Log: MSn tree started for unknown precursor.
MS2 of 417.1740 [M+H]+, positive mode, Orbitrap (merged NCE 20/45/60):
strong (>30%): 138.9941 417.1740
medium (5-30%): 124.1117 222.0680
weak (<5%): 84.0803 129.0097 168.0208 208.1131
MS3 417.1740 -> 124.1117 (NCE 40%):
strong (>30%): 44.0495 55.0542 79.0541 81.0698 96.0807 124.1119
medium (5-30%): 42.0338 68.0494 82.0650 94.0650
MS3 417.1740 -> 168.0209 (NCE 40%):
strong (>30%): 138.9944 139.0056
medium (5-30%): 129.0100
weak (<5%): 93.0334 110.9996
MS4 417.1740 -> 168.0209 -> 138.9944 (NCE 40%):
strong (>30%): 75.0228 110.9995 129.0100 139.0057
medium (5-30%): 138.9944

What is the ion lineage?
C23H27ClFN2O2+ -(C15H13ClFNO2)-> C8H14N+
C23H27ClFN2O2+ -(C15H20FNO)-> C8H7ClNO+ -(CH3N)-> C7H4ClO+
Formula: C23H26ClFN2O2. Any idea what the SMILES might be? c1(F)ccccc1OC1CCN(C2CCN(C(=O)c3ccc(Cl)cc3)CC2)CC1.
